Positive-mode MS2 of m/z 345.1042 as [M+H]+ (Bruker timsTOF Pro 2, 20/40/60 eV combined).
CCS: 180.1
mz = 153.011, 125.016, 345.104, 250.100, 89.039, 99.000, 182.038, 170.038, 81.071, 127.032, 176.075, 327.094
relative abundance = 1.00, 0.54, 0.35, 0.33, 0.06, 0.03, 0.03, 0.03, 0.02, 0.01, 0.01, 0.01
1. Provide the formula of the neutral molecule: C15H21ClN2O3S
2. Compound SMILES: Cc1cc(Cl)cc(C(=O)NCC2CCCC2NS(C)(=O)=O)c1
